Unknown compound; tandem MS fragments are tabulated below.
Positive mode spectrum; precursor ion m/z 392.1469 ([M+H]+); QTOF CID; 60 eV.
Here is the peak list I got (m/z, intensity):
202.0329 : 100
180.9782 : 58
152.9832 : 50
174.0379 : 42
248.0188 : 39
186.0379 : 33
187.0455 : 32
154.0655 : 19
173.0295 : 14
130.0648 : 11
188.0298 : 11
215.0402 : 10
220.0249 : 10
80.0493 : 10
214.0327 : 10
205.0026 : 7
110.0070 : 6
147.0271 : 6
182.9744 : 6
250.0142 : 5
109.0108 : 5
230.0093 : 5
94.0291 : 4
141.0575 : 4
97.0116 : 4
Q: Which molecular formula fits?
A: C19H25N3O2S2
Q: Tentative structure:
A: CN(CC(=O)NC(C)(C)C)C(=O)c1c(-n2cccc2)sc2c1CCSC2
